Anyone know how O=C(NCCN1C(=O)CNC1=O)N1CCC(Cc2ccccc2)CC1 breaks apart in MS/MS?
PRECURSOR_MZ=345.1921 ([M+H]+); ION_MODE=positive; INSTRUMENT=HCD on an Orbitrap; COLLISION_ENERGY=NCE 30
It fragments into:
# Product m/z	I	Annotation
230.081	58
202.122	100	C13H16NO+
202.050	19
176.143	66	C12H18N+
170.056	20	C6H8N3O3+
159.117	12	C12H15+
157.101	16	C12H13+
137.059	35
123.044	69
117.070	26	C9H9+
91.054	83	C7H7+
